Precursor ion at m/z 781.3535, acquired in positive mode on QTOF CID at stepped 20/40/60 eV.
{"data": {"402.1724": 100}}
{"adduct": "[2M+Na]+", "neutral_mass": "379.1817", "formula": "C20H29NO4S"}
